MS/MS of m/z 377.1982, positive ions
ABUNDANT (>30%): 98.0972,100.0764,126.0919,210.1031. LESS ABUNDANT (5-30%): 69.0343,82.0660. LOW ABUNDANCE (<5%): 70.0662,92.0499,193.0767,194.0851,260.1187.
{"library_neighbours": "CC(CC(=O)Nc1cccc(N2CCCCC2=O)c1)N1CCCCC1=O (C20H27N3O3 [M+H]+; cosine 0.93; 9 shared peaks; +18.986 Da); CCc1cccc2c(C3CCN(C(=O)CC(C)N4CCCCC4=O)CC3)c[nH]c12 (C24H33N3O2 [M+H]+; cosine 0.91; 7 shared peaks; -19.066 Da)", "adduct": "[M+H]+", "candidate_formulas": "C19H33FO2S2 (+0.9 ppm), C22H24N4O2 (+2.7 ppm), C16H26F2N4O4 (-3.4 ppm); 68 CHNOPSFCl formulas within 10 ppm", "formula": "C22H24N4O2", "fragments": "126.0919 C7H12NO+, 100.0764 C5H10NO+, 98.0972 C6H12N+", "smiles": "c1ccc(-c2nc3ccccc3[nH]2)c(NC(=O)CC(C)N2CCCCC2=O)c1", "instrument": "Bruker timsTOF Pro 2", "collision_energy": "60 eV", "ccs": "188.4"}
